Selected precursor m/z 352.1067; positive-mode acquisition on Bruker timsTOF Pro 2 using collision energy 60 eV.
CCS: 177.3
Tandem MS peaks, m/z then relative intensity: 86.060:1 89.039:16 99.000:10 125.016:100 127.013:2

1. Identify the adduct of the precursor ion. [M+H]+
2. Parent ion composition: C16H19ClN3O4+
3. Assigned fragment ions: 125.016 C7H6Cl+, 89.039 C7H5+
4. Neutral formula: C16H18ClN3O4
5. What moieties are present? amide; alcohol; benzene ring; pyrrolidine; aryl chloride
6. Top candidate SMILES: C1(O)CC(c2nc(C)no2)N(C(=O)COCc2ccccc2Cl)C1
7. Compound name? 2-[(2-chlorophenyl)methoxy]-1-[(2R,4S)-4-hydroxy-2-(3-methyl-1,2,4-oxadiazol-5-yl)pyrrolidin-1-yl]ethan-1-one
